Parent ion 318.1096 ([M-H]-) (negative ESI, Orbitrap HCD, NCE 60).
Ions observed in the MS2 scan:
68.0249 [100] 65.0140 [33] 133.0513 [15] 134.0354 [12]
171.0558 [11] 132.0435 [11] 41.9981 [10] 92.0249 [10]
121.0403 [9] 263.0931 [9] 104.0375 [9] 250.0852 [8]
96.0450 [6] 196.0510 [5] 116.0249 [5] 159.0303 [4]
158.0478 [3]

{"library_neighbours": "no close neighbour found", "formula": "C16H13N7O", "fragments": "133.0513 C6H5N4-; 68.0249 C2H2N3-; 65.0140 C3HN2-", "groups": "amide; benzene ring; pyrazole; pyrimidine", "smiles": "O=C(Nc1ccnc2ccnn12)c1ccc(Cn2cncn2)cc1"}
